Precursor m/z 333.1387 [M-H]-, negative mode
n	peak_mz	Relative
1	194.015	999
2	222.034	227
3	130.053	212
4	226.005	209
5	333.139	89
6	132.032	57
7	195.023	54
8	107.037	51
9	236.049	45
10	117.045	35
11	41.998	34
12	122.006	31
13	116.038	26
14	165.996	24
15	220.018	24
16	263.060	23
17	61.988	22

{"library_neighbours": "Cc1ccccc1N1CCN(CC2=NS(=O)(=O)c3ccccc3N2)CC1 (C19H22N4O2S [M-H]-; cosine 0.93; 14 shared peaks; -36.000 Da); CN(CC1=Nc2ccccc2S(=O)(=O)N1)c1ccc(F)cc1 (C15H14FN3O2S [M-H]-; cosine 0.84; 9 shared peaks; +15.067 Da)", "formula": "C16H22N4O2S", "fragments": "222.034 C9H8N3O2S-, 194.015 C8H6N2O2S-, 130.053 C8H6N2-", "smiles": "O=S1(=O)N=C(CN2CCN(CC3CC3)CC2)Nc2ccccc21", "instrument": "Orbitrap ID-X", "collision_energy": "60% (normalized)"}
